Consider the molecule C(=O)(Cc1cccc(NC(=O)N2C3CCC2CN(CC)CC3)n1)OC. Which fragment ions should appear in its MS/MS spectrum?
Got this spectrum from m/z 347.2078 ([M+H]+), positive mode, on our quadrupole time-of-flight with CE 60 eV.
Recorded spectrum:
s (above 30% of base peak): 133.040 [C7H5N2O+]
m (5-30%): 78.035 [C5H4N+], 105.045 [C6H5N2+], 106.029 [C6H4NO+], 155.155 [C9H19N2+]
w (below 5%): 84.082 [C5H10N+], 90.034 [C6H4N+], 98.097 [C6H12N+], 151.051 [C7H7N2O2+]
